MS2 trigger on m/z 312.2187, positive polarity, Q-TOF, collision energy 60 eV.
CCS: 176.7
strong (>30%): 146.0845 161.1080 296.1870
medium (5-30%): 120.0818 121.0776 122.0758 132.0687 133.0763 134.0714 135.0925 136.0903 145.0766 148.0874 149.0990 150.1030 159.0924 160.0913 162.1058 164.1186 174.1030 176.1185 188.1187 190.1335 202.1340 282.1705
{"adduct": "[M+H]+", "formula": "C18H25N5", "precursor_ion": "C18H26N5+", "fragments": "296.1870 C17H22N5+; 161.1080 C10H13N2+; 146.0845 C9H10N2+", "smiles": "Cc1nccc(C2CCCN(c3cc(C(C)(C)C)ncn3)C2)n1"}
